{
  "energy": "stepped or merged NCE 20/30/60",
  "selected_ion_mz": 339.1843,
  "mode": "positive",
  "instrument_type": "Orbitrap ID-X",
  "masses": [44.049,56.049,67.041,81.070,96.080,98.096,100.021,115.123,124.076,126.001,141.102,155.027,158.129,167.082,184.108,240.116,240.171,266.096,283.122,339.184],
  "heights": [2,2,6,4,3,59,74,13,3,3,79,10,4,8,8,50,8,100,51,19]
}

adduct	[M+H]+
formula	C16H26N4O2S
smiles	CC(C)(C)NC(=O)N1CCC(CNC(=O)Nc2cccs2)CC1
